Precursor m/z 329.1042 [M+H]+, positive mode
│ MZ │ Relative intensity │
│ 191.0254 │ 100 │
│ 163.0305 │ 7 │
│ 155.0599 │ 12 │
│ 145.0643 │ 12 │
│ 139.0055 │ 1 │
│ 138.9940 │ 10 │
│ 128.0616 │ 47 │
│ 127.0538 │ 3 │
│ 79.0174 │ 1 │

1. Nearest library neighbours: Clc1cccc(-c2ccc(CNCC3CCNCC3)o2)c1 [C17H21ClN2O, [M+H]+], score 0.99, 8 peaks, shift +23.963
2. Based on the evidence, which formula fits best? C18H17ClN2O2
3. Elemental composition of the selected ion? C18H18ClN2O2+
4. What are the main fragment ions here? 191.0254 C11H8ClO+, 163.0305 C10H8Cl+, 145.0643 C10H9O+, 128.0616 C10H8+
5. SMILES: c1cc(-c2ccc(CNCCOc3ccccn3)o2)ccc1Cl
6. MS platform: Orbitrap ID-X
7. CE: NCE 60
